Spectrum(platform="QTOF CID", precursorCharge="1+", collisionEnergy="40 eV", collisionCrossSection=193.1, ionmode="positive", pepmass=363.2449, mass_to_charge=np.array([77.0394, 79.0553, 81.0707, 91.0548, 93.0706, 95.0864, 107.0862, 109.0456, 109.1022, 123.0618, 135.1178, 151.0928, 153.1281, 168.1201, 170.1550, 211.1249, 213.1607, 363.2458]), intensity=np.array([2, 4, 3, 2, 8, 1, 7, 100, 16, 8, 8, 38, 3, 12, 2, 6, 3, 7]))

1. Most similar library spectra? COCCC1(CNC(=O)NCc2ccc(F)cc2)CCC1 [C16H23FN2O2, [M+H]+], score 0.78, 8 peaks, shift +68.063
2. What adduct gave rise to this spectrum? [M+H]+
3. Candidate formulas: C21H31FN2O2 (+1.8 ppm), C24H30N2O (+5.0 ppm), C19H30F4N2 (+8.6 ppm), C19H39O2PS (-8.9 ppm); 23 CHNOPSFCl formulas within 10 ppm
4. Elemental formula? C21H31FN2O2
5. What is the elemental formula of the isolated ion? C21H32FN2O2+
6. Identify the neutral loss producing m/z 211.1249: C10H16O
7. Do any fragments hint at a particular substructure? 109.0456 = fluorobenzyl
8. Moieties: urea, benzene ring, aryl fluoride
9. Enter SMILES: CC(C)(CNC(=O)NC1CCC2(CCOCC2)CC1)c1cccc(F)c1
10. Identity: 1-[2-(3-fluorophenyl)-2-methylpropyl]-3-{3-oxaspiro[5.5]undecan-9-yl}urea
